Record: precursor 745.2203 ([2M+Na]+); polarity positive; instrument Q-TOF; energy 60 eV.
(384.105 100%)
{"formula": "C17H14F3N5O", "precursor_ion": "C34H28F6N10NaO2+"}
